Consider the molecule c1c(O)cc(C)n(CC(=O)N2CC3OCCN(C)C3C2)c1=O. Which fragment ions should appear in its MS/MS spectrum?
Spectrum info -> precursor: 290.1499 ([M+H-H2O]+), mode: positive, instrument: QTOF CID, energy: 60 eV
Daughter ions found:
30-100% | 119.037 [C7H5NO+] / 121.029 [C7H5O2+]
5-30% | 91.042 [C6H5N+] / 93.034 [C6H5O+] / 149.060
0-5% | 90.034 [C6H4N+] / 91.055 [C7H7+] / 148.076 [C9H10NO+]
